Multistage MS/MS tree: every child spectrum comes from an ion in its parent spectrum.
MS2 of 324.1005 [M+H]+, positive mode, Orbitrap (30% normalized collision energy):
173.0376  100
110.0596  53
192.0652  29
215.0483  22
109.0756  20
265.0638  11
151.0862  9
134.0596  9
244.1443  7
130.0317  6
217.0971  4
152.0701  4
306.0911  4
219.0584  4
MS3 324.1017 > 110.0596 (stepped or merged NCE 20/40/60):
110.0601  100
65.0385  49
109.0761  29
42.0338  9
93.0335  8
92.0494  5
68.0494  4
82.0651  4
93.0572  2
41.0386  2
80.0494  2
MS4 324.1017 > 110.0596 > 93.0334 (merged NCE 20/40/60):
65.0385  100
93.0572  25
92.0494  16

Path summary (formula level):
C14H18N3O4S+ -(C8H10N2O3S)-> C6H8NO+ -(H3N)-> C6H5O+
FORMULA: C14H17N3O4S
SMILES: CC1=NS(=O)(=O)NC(C)=C1CCC(=O)Nc1ccc(O)cc1
